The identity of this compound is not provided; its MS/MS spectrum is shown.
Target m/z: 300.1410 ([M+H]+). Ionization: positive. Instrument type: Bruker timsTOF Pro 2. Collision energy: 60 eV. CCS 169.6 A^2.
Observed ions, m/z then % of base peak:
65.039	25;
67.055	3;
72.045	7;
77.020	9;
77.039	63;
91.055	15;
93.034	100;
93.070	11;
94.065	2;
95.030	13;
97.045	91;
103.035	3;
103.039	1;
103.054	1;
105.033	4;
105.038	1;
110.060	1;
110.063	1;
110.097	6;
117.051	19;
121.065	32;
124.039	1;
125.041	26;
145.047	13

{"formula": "C15H19F2NO3", "smiles": "O=C(NC1C2CCC(C2)C1C(=O)O)C1C2CCC(F)(F)C21"}
